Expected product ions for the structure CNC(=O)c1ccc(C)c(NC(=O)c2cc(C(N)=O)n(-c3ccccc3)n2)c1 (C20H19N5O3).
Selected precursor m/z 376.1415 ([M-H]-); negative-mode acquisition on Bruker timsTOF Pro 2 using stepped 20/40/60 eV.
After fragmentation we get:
[92.0512,23]  [92.0629,3]  [116.0502,31]  [132.0450,8]  [143.0608,83]  [163.0856,3]  [186.0677,29]  [189.0662,15]  [189.0889,2]  [333.1380,100]  [376.1416,90]
